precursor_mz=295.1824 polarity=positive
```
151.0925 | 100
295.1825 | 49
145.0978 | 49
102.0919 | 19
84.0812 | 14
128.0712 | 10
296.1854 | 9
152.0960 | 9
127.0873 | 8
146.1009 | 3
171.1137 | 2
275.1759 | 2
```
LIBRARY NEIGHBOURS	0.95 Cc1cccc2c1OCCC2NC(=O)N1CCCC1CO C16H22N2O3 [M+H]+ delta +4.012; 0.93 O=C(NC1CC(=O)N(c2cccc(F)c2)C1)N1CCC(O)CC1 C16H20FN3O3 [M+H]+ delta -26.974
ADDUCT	[M+H]+
CANDIDATE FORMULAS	C9H23FN8S (+0.3 ppm), C16H23FN2O2 (+2.6 ppm), C13H27FN2O2S (-8.9 ppm); 14 CHNOPSFCl formulas within 10 ppm
FORMULA	C16H23FN2O2
SMILES	c1(C(C)NC(=O)N2CCCC(O)C2)cc(C)c(F)c(C)c1
INSTRUMENT	Bruker timsTOF Pro 2
COLLISION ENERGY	20 eV
CCS	171.3
